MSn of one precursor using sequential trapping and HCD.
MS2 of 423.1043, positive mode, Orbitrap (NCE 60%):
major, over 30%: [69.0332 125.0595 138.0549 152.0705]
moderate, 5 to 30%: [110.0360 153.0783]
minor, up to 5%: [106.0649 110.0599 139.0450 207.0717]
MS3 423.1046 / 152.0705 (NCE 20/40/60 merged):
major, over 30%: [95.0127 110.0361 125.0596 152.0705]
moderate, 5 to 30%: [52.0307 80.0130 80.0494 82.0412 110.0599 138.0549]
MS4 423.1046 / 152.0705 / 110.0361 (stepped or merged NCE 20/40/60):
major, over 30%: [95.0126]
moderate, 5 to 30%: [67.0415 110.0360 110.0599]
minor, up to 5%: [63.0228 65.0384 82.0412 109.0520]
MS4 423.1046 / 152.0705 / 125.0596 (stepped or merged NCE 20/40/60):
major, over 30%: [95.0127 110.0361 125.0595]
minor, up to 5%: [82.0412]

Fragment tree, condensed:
C19H23N2O5S2+, minus C11H13NO3S2 gives C8H10NO2+, minus C2H4N gives C6H6O2+
C19H23N2O5S2+, minus C11H13NO3S2 gives C8H10NO2+, minus CHN gives C7H9O2+
1. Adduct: [M+H]+
2. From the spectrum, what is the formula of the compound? C19H22N2O5S2
3. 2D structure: COc1ccc(NS(=O)(=O)c2cc3c(s2)CCN(C(=O)C2CC2)C3)cc1OC
4. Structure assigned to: 5-CYCLOPROPANECARBONYL-N-(3,4-DIMETHOXYPHENYL)-4H,5H,6H,7H-THIENO[3,2-C]PYRIDINE-2-SULFONAMIDE
